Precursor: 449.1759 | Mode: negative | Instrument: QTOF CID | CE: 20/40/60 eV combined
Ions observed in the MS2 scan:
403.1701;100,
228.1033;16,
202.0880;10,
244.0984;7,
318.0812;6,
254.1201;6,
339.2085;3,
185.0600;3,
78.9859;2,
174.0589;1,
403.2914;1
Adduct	[M+HCOO]-
Neutral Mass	404.1770
Formula	C21H28N2O4S
Rdbe	9
Smiles	Cc1ccc2c(CC(=O)NC3CS(=O)(=O)CC3N3CCCCC3)coc2c1C
